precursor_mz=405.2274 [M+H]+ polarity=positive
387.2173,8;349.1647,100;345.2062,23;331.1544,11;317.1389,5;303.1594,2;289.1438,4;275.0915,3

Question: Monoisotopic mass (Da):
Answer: 404.2199
Question: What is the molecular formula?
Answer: C23H32O6
Question: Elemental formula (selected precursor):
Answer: C23H33O6+
Question: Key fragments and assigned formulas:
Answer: 387.2173 C23H31O5+; 349.1647 C19H25O6+; 345.2062 C21H29O4+; 331.1544 C19H23O5+; 317.1389 C18H21O5+
Question: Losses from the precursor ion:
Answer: H2O (water) to 387.2173; C4H8 (butene) to 349.1647; C2H4O2 (acetic acid) to 345.2062
Question: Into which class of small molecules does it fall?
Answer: Benzopyrans / 1-benzopyrans
Question: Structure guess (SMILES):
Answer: CCCC(CC(=O)O)c1c(OC)c(CC=C(C)C)c(O)c2c1OC(C)C(C)C2=O
Question: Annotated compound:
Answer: 3-[5-hydroxy-7-methoxy-2,3-dimethyl-6-(3-methylbut-2-enyl)-4-oxo-2,3-dihydrochromen-8-yl]hexanoic acid
Question: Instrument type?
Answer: Orbitrap ID-X
Question: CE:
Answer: 20% (normalized)
